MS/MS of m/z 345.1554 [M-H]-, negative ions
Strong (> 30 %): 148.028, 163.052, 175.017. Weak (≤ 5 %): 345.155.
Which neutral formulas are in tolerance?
C14H28F2O5S (+0.4 ppm), C11H27ClN4O6 (+2.2 ppm), C17H22N4O4 (-4.1 ppm), C17H28ClFN2S (-5.5 ppm), C12H22N6O6 (+7.5 ppm); 57 CHNOPSFCl formulas within 10 ppm
Which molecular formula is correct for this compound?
C17H22N4O4
Calculate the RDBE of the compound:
9
Please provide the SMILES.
CN(C)C(=O)N1CCC(C(=O)Nc2ccc3c(c2)oc(=O)n3C)CC1
MS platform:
Bruker timsTOF Pro 2
Energy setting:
40 eV
CCS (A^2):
203.7
